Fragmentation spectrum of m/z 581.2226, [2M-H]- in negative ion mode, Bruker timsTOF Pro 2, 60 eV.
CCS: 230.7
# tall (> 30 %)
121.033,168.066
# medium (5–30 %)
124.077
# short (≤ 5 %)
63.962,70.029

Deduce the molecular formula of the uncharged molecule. C12H21NO5S. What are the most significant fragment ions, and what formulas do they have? 168.066 C8H10NO3-; 124.077 C7H10NO-; 121.033 C4H9O2S-; 63.962 O2S-. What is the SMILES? CC(C)CS(=O)(=O)CCC(=O)N1CCC(C(=O)O)C1. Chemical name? 1-[3-(2-methylpropanesulfonyl)propanoyl]pyrrolidine-3-carboxylic acid.
